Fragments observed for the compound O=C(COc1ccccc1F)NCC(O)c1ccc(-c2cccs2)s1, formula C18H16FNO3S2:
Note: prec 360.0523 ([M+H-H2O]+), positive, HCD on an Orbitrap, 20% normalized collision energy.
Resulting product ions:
125.040:16[C7H6FO+] 190.998:43[C10H7S2+] 208.025:23[C10H10NS2+] 220.025:77[C11H10NS2+] 248.020:12[C12H10NOS2+] 249.028:38[C12H11NOS2+] 343.026:12[C18H12FO2S2+] 360.052:100[C18H15FNO2S2+]
